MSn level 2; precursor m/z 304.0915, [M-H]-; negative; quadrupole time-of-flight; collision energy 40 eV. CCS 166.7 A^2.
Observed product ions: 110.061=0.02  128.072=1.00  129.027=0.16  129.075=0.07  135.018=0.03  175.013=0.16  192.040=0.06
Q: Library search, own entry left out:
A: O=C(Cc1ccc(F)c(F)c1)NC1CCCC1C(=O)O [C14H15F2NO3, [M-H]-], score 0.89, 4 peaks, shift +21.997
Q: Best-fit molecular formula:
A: C12H14F3N3O3
Q: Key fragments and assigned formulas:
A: 192.040 C6H5F3N3O-, 175.013 C6H2F3N2O-, 135.018 C4H2F3N2-, 129.027 C5H3F2N2-, 128.072 C6H10NO2-
Q: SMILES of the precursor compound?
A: C(=O)(O)C1CCCC1NC(=O)Cn1ccc(C(F)(F)F)n1
Q: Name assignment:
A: rac-(1R,2S)-2-{2-[3-(trifluoromethyl)-1H-pyrazol-1-yl]acetamido}cyclopentane-1-carboxylic acid
